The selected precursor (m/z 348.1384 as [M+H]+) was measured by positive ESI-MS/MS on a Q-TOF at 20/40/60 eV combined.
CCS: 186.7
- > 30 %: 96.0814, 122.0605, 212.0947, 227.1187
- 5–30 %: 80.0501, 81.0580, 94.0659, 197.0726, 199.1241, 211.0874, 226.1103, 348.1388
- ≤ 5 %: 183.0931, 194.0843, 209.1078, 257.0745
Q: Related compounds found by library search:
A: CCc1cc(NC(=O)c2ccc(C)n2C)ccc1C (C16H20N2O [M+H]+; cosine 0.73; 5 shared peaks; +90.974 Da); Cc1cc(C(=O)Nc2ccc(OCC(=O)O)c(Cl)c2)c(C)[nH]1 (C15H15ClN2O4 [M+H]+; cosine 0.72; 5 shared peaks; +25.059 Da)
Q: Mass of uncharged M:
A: 347.1304
Q: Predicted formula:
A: C17H21N3O3S
Q: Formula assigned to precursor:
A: C17H22N3O3S+
Q: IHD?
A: 9
Q: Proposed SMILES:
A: Cc1ccc(NC(=O)c2ccc(C)n2C)cc1S(=O)(=O)NC1CC1
